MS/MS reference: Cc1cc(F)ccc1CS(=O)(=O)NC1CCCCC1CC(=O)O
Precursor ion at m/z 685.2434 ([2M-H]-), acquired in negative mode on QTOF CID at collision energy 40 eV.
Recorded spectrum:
(156.1033,14)
(342.1185,100)
